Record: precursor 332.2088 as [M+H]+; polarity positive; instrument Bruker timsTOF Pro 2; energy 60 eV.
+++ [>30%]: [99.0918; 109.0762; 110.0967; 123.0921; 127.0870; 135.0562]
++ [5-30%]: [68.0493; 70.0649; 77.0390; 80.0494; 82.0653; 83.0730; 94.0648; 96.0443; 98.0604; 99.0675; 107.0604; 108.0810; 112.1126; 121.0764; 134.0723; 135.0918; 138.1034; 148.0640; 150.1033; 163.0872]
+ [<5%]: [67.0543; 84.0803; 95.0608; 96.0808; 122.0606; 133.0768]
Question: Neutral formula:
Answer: C17H25N5O2
Question: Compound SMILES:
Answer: CN1CCC(N2CCC(NC(=O)c3cc4n(n3)CCC4)CC2)C1=O
